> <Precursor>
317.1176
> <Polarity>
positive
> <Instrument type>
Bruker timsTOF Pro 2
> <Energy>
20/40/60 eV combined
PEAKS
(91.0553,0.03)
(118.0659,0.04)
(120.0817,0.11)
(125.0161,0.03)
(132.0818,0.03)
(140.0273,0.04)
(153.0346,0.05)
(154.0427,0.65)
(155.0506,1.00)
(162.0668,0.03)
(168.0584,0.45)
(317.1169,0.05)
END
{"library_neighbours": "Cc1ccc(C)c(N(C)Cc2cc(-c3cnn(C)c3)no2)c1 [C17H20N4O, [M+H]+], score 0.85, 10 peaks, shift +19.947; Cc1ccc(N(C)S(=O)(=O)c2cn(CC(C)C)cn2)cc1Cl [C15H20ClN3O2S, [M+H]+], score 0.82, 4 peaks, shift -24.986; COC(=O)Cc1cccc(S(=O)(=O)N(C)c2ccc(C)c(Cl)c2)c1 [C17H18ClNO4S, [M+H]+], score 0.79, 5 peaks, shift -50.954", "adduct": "[M+H]+", "neutral_mass": "316.1091", "formula": "C16H17ClN4O", "smiles": "Cc1ccc(N(C)Cc2cc(-c3cnn(C)c3)no2)cc1Cl", "name": "3-chloro-N,4-dimethyl-N-{[3-(1-methyl-1H-pyrazol-4-yl)-1,2-oxazol-5-yl]methyl}aniline"}
